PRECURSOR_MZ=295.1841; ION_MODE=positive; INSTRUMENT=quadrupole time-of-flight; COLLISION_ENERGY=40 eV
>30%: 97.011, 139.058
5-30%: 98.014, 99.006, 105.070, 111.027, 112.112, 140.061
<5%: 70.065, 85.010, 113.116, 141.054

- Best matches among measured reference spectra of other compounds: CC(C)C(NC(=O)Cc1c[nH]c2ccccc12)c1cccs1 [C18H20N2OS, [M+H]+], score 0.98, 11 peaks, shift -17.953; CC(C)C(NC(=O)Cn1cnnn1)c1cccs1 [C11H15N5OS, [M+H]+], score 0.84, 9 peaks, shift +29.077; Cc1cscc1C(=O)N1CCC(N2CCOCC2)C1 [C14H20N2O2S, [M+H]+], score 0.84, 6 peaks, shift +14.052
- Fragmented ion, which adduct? [M+H]+
- So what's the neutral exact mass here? 294.1766
- Provide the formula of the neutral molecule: C16H26N2OS
- Elemental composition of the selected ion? C16H27N2OS+
- Major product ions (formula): 139.058 C8H11S+, 112.112 C7H14N+, 97.011 C5H5S+, 70.065 C4H8N+
- How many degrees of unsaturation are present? 5
- Resolved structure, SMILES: CC1CCN(CC(=O)NC(c2cccs2)C(C)C)CC1
